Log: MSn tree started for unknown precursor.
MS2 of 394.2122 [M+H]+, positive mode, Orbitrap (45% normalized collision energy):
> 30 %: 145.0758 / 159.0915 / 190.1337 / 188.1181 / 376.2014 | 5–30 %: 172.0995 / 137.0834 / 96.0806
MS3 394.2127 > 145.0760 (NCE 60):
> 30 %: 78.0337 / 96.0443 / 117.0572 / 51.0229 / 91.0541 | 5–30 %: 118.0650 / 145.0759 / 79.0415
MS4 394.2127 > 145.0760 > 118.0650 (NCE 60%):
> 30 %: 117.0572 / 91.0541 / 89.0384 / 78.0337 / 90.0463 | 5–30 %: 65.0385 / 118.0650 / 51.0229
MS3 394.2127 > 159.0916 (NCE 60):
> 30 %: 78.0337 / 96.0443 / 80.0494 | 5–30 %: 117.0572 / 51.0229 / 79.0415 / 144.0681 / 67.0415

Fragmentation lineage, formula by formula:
C23H28N3O3+ -(C14H19NO3)-> C9H9N2+ -(CHN)-> C8H8N+
C23H28N3O3+ -(C13H17NO3)-> C10H11N2+
1. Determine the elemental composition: C23H27N3O3
2. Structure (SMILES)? CC1(C)Cc2cccc(OCC(=O)N3CCC4CN(c5ccccn5)CC43)c2O1
